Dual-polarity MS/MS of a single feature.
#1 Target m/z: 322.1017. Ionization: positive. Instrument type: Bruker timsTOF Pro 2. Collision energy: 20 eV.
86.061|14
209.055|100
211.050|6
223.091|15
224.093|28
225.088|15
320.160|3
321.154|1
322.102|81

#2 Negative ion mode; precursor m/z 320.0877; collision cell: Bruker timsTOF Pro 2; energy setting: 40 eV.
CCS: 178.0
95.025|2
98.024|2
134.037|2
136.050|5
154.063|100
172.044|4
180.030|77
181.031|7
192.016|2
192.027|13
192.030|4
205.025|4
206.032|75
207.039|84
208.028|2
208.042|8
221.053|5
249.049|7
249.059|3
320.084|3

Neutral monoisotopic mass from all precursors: 321.0944 from 322.1017 as [M+H]+, 321.0950 from 320.0877 as [M-H]-.
Q: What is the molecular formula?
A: C15H16FN3O2S
Q: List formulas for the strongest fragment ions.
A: from the [M-H]- precursor, 249.049 C15H9N2S-, 207.039 C10H8FN2S-, 206.032 C10H7FN2S-, 192.030 C10H7FNS-, 180.030 C9H7FNS-
Q: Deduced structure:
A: Cc1sc(NC(=O)C2CC(O)CN2)nc1-c1ccc(F)cc1
